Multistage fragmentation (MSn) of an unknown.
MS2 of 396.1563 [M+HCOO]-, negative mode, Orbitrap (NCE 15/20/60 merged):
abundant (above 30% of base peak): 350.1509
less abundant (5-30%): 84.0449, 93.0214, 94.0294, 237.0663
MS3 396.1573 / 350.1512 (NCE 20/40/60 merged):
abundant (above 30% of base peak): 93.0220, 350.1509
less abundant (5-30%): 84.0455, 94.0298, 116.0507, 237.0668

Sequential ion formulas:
C21H22N3O5-, minus CH2O2 gives C20H20N3O3-
Formula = C20H21N3O3
Smiles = O=C1CCCN1CCC1CN(C(=O)c2cc[nH]c(=O)c2)c2ccccc21
